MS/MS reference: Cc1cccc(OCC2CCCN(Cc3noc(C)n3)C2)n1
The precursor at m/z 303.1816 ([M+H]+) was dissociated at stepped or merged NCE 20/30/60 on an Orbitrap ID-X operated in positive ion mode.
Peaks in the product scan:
>30%: 140.0816,194.1287
5-30%: 43.0177,44.0493,110.0962,303.1817
<5%: 58.0649,219.1494
